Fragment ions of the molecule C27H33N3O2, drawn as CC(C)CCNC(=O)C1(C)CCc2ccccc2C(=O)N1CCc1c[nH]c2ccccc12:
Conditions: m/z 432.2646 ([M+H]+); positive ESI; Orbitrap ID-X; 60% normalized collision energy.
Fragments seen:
Product m/z:
117.069, 143.073, 144.080, 174.091
Relative:
52, 30, 999, 79
ann:
C9H9+, C10H9N+, C10H10N+, C11H12NO+
